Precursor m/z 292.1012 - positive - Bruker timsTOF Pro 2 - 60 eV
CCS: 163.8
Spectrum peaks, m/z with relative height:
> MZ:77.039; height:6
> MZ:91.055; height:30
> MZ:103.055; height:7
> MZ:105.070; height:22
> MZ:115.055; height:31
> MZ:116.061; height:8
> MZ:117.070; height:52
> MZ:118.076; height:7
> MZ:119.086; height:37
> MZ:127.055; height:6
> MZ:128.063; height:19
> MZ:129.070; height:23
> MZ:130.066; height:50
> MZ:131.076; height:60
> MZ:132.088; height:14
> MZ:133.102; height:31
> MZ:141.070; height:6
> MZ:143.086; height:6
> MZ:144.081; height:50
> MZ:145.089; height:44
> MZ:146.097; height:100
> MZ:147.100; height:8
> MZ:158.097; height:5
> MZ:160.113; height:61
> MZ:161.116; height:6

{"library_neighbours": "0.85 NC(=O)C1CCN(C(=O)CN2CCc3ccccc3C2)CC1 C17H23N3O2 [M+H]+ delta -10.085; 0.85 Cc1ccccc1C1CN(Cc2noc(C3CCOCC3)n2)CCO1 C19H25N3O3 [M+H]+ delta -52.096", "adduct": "[M+H]+", "candidate_formulas": "C15H17NO3S (+3.5 ppm), C12H16ClF2N3O (-3.7 ppm), C12H15F2NO5 (+7.2 ppm); 33 CHNOPSFCl formulas within 10 ppm", "formula": "C15H17NO3S", "precursor_ion": "C15H18NO3S+", "diagnostic_ions": "91.055 = benzyl/tropylium", "smiles": "c12cc(C)cc(C)c1CCN(S(=O)(=O)c1ccco1)C2"}
